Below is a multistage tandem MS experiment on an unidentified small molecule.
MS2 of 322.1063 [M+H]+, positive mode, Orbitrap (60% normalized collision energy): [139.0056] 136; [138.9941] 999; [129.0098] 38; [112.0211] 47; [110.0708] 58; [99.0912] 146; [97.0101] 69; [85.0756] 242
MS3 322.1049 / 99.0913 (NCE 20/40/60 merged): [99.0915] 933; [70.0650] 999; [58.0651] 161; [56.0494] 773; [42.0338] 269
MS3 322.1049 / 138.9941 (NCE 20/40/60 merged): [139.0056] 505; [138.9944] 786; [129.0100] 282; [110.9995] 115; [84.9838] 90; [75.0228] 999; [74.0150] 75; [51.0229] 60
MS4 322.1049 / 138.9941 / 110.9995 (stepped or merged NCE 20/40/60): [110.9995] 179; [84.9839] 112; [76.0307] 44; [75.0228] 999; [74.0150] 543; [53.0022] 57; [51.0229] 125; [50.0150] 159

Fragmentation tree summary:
C14H17ClN5O2+, minus C7H13N5O gives C7H4ClO+, minus CO gives C6H4Cl+
Q: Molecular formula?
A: C14H16ClN5O2
Q: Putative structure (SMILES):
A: COc1nc(CNC(=O)c2ccccc2Cl)nc(N(C)C)n1
